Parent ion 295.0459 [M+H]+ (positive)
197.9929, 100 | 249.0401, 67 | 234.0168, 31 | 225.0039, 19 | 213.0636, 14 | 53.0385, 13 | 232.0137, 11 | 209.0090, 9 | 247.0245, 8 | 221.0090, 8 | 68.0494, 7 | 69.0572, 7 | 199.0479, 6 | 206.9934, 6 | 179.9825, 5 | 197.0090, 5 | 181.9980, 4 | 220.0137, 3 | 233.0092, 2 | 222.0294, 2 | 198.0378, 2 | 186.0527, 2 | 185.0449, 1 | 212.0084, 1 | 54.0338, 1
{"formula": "C11H10ClF3N2O2", "fragments": "249.0401 C10H9ClF3N2+; 234.0168 C9H6ClF3N2+; 225.0039 C7H5ClF3N2O+", "groups": "carboxylic acid, pyridine, pyrrolidine, trifluoromethyl, aryl chloride", "smiles": "O=C(O)C1CCCN1c1ncc(C(F)(F)F)cc1Cl", "instrument": "Orbitrap ID-X", "collision_energy": "NCE 60%"}
